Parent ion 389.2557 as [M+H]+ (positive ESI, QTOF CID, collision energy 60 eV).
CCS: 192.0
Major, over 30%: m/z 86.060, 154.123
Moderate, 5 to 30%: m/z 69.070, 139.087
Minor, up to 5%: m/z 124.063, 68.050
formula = C21H32N4O3
smiles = CN(C)c1ncccc1OC1CCN(C(=O)C2COCCN2CC2CCC2)C1
